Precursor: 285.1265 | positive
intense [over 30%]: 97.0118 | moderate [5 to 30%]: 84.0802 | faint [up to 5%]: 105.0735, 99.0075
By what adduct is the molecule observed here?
[M+H]+
Formulas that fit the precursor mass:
C13H20N2O3S (-0.8 ppm), C13H23ClF2S (+5.3 ppm), C10H19ClF2N4O (-8.2 ppm); 30 CHNOPSFCl formulas within 10 ppm
So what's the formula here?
C13H20N2O3S
Write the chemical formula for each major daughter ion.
97.0118 C5H5S+, 84.0802 C5H10N+
Write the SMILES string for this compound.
COCC(=O)NC(C(=O)NCc1ccsc1)C(C)C
Instrument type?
Bruker timsTOF Pro 2
Which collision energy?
60 eV
CCS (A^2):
165.8
